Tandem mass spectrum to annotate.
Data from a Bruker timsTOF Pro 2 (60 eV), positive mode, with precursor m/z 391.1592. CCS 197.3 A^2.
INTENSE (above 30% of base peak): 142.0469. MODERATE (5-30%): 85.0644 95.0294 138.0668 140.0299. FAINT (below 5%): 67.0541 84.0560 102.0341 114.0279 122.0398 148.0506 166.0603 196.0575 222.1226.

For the [M+H]+ case the neutral comes to 391.1592 - 1.0073 = 390.1519 Da.
Elemental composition C19H20F2N4O3 (+4.0 ppm, RDBE 11), picked from 121 formulas within 10 ppm.
The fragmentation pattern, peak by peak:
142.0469 C7H6F2N+, loss of C12H15N3O3
140.0299 C7H4F2N+, loss of C12H17N3O3
138.0668 C6H8N3O+, loss of C13H13F2NO2
122.0398 C7H5FN+, loss of C12H16FN3O3
95.0294 C6H4F+, loss of C13H17FN4O3
85.0644 C5H9O+, loss of C14H12F2N4O2
67.0541 C5H7+, loss of C14H14F2N4O3
Fragment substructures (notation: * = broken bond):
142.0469 *CN(*)c1ccc(F)cc1F
140.0299 *CN(*)c1ccc(F)cc1F
85.0644 *CC1CCCO1
Answer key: 1-(2,4-difluorophenyl)-5-oxo-N-{1-[(oxolan-2-yl)methyl]-1H-pyrazol-4-yl}pyrrolidine-3-carboxamide (C19H20F2N4O3); SMILES c1(F)cc(F)ccc1N1CC(C(=O)Nc2cnn(CC3CCCO3)c2)CC1=O
